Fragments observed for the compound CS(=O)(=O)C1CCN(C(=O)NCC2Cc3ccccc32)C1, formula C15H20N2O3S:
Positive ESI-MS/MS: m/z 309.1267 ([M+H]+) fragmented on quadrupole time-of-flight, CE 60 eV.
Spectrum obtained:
dominant (30-100%): [70.0659 [C4H8N+] 91.0546 [C7H7+] 115.0546 [C9H7+] 117.0704 [C9H9+]]
intermediate (5-30%): [78.9853 [CH3O2S+] 81.0013 [CH5O2S+] 116.0517 121.0326 [C4H9O2S+] 150.0582 [C5H12NO2S+]]
minor (0-5%): [68.0502 [C4H6N+] 77.0378 [C6H5+] 78.0355 [C5H4N+] 96.0446 [C5H6NO+] 103.0543 [C8H7+] 113.0386 [C9H5+]]
